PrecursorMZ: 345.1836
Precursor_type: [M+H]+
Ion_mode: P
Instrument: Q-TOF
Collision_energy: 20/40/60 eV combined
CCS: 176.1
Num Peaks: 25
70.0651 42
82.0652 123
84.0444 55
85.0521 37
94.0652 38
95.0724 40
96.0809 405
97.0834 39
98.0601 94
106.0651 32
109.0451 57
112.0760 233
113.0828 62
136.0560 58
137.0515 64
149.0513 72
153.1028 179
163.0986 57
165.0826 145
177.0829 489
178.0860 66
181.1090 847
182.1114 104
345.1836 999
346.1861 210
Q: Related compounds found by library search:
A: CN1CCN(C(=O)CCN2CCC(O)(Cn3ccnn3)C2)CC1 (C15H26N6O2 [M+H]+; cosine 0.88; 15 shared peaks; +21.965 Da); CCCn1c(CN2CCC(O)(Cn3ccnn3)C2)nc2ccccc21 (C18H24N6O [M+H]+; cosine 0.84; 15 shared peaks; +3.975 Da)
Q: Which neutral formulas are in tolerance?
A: C17H21FN6O (+0.7 ppm), C15H31F2O2PS (+3.7 ppm), C17H26F2N2OS (+8.5 ppm); 52 CHNOPSFCl formulas within 10 ppm
Q: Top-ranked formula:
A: C17H21FN6O
Q: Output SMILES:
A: CCn1c(CN2CCC(O)(Cn3ccnn3)C2)nc2c(F)cccc21
